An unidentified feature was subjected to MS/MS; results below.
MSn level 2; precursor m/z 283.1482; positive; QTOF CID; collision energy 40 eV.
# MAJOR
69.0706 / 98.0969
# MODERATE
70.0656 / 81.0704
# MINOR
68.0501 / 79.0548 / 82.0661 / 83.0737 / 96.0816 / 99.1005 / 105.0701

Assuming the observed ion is [M+H]+, M is 283.1482 - 1.0073 = 282.1409 Da.
Candidates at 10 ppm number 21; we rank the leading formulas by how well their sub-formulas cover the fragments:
C12H16F2N6 +1.7 ppm, 97%
C14H22N2O2S +2.6 ppm, 97%
C7H19FN8OS +8.0 ppm, 97%
C9H17F3N6O -2.4 ppm, 95%
C11H20F2N2O4 +6.4 ppm, 95%
Both C14H22N2O2S and C12H16F2N6 annotate the same product ions, yet the formula is C14H22N2O2S (+2.6 ppm, RDBE 5).
Which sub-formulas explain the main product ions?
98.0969 C6H12N+, loss of C8H11NO2S
81.0704 C6H9+, loss of C8H14N2O2S
79.0548 C6H7+, loss of C8H16N2O2S
70.0656 C4H8N+, loss of C10H15NO2S
69.0706 C5H9+, loss of C9H14N2O2S
Observed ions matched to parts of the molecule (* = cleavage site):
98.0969 *C1CCNCC1C
79.0548 *c1ccccc1*
70.0656 *CNCC(*)C
Match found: C14H22N2O2S / CCc1ccccc1S(=O)(=O)NC1CCNCC1C
